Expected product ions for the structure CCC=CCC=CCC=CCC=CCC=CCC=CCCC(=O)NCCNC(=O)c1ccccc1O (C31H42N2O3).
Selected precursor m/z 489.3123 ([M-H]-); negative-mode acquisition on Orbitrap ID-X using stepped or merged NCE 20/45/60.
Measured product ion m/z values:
58.029 2 C2H4NO-
93.034 23 C6H5O-
118.029 4 C7H4NO-
136.040 13 C7H6NO2-
161.072 6 C9H9N2O-
162.056 29 C9H8NO2-
179.082 75 C9H11N2O2-
233.093 2 C12H13N2O3-
489.310 100 C31H41N2O3-
